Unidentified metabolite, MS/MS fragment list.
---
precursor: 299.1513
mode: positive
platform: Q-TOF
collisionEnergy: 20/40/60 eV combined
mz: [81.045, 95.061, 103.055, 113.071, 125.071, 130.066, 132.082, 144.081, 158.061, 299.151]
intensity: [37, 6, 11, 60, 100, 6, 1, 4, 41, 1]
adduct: [M+H]+
neutral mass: 298.1430
precursor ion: C16H19N4O2+
formula: C16H18N4O2
rdbe: 10
smiles: Cc1ccc2cc(C(=O)NCc3cnn(CCO)c3)[nH]c2c1
name: N-{[1-(2-hydroxyethyl)-1H-pyrazol-4-yl]methyl}-6-methyl-1H-indole-2-carboxamide
